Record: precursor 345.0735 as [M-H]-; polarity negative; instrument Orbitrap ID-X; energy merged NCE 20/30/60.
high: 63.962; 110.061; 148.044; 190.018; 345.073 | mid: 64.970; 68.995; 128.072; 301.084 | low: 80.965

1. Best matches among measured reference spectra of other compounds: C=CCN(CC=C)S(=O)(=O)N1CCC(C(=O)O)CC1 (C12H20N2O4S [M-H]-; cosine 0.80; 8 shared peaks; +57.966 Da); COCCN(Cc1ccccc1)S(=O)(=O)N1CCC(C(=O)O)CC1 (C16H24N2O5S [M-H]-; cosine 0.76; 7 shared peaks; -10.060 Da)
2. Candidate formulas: C11H17F3N2O5S (-0.7 ppm), C13H15FN2O8 (-1.4 ppm), C17H15F5S (-2.0 ppm), C11H21Cl2FN4OS (+3.1 ppm); 55 CHNOPSFCl formulas within 5 ppm
3. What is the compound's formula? C11H17F3N2O5S
4. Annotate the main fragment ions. 190.018 C6H8NO4S-, 148.044 C5H10NO2S-, 110.061 C6H8NO-, 64.970 HO2S-, 63.962 O2S-
5. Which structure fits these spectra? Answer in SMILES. O=C(O)C1CCCN(S(=O)(=O)N2CCC(O)(C(F)(F)F)C2)C1
